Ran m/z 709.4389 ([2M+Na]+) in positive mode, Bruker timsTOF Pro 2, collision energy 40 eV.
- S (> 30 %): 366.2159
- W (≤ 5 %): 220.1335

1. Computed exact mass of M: 343.2260
2. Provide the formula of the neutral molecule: C20H29N3O2
3. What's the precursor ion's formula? C40H58N6NaO4+
4. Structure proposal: CC(O)(CNC(=O)NCCc1c[nH]c2ccccc12)C1CCCCC1
